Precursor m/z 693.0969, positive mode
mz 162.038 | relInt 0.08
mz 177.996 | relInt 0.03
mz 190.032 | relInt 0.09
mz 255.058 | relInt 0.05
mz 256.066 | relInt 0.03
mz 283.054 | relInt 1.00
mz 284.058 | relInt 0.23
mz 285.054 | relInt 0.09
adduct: [2M+H]+
neutral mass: 346.0446
formula: C16H14N2O3S2
fragments: 283.054 C15H11N2O2S+; 255.058 C14H11N2OS+; 177.996 C8H4NO2S+
name: 2-(furan-3-yl)-N-[3-(methanesulfinylmethyl)phenyl]-1,3-thiazole-4-carboxamide
smiles: CS(=O)Cc1cccc(NC(=O)c2csc(-c3ccoc3)n2)c1
instrument: Bruker timsTOF Pro 2
collision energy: 60 eV
ccs: 241.8
